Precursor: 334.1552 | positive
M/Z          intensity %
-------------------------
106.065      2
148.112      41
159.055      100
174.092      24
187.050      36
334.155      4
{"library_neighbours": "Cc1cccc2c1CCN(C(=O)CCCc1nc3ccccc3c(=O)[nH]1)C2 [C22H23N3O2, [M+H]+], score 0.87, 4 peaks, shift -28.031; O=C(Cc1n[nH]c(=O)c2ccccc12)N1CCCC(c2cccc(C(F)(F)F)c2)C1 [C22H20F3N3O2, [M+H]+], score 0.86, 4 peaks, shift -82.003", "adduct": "[M+H]+", "formula": "C20H19N3O2", "fragments": "187.050 C10H7N2O2+, 174.092 C11H12NO+, 159.055 C9H7N2O+, 148.112 C10H14N+", "rdbe": "13", "groups": "amide; benzene ring", "smiles": "CC1Cc2ccccc2N(C(=O)Cc2n[nH]c(=O)c3ccccc23)C1", "instrument": "Orbitrap ID-X", "collision_energy": "NCE 30%"}
